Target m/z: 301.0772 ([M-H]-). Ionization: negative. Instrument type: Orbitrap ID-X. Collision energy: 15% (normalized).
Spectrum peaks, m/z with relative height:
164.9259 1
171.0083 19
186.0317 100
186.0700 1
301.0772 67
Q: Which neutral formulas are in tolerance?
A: C11H15FN4O3S (-1.4 ppm), C14H20ClO3P (+2.0 ppm), C8H13F3N4O5 (+2.2 ppm), C13H19ClN2O2S (-3.6 ppm); 26 CHNOPSFCl formulas within 5 ppm
Q: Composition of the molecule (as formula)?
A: C13H19ClN2O2S
Q: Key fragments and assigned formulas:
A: 186.0317 C8H9ClNO2-, 171.0083 C7H6ClNO2-
Q: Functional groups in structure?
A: methoxy; aniline nitrogen; benzene ring; aryl chloride
Q: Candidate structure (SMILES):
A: C(C)(C)CNC(=S)Nc1cc(OC)c(Cl)cc1OC
